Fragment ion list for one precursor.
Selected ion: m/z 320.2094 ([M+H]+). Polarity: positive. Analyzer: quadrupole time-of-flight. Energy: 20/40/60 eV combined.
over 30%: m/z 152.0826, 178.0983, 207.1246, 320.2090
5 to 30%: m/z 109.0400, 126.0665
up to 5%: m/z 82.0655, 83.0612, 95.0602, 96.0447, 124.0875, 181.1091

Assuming [M+H]+, subtracting the adduct gives 320.2094 - 1.0073 = 319.2021 Da for the neutral.
12 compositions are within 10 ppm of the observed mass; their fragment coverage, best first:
C16H25N5O2 +4.1 ppm, 100%
C11H26ClN9 +6.7 ppm, 100%
C13H26FN5O3 +0.5 ppm, 75%
C13H26F5N3 -8.0 ppm, 44%
C14H30N3O3P -1.1 ppm, 33%
Both C16H25N5O2 and C11H26ClN9 annotate the same product ions, yet the formula is C16H25N5O2 (+4.1 ppm, RDBE 7).
Which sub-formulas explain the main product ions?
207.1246 C10H15N4O+, loss of C6H11NO
181.1091 C8H13N4O+, loss of C8H13NO
178.0983 C9H12N3O+, loss of C7H14N2O
152.0826 C7H10N3O+, loss of C9H16N2O
126.0665 C5H8N3O+, loss of C11H18N2O
109.0400 C5H5N2O+, loss of C11H21N3O
96.0447 C5H6NO+, loss of C11H20N4O
95.0602 C5H7N2+, loss of C11H19N3O2
82.0655 C5H8N+, loss of C11H18N4O2
Compound: N-(cyclobutylmethyl)-2-[4-(4-methoxypyrimidin-2-yl)piperazin-1-yl]acetamide. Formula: C16H25N5O2. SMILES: C1(CNC(=O)CN2CCN(c3nccc(OC)n3)CC2)CCC1.
